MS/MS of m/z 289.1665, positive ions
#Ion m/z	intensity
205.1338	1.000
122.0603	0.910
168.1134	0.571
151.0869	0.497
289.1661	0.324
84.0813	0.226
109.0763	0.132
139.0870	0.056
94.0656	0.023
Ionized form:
[M+H]+
Formula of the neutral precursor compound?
C15H20N4O2
Identify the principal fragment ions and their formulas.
205.1338 C12H17N2O+; 168.1134 C8H14N3O+; 151.0869 C8H11N2O+; 122.0603 C7H8NO+; 84.0813 C5H10N+
Best-matching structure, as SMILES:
Cc1ccc(O)c(CNC2(c3noc(C)n3)CCCC2)n1
MS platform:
Bruker timsTOF Pro 2
CE:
20 eV
